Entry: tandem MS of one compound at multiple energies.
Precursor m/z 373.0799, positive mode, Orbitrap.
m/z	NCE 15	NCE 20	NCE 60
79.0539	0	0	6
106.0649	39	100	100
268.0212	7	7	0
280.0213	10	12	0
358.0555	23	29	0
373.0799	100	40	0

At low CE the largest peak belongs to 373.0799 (C17H17N4O2S2+); by high CE, 106.0649 (C7H8N+) is largest.
ADDUCT: [M+H]+
FRAGMENTS: 358.0555 C16H14N4O2S2+; 280.0213 C11H10N3O2S2+; 106.0649 C7H8N+
FORMULA: C17H16N4O2S2
SMILES: Cn1c2cc([S+](C)[O-])sc2c2cnn(Cc3cccc(N)c3)c(=O)c21
